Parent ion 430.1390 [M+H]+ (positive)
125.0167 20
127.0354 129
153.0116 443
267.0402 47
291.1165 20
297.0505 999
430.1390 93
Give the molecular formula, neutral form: C22H21F2N3O2S. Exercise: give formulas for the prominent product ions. 297.0505 C13H11F2N2O2S+; 267.0402 C12H9F2N2OS+; 153.0116 C6H5N2OS+; 127.0354 C7H5F2+. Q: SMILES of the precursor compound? O=C(CSc1ncc(CO)n1Cc1c(F)cccc1F)N1CCCc2ccccc21. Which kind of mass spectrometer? Orbitrap ID-X. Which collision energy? NCE 30.
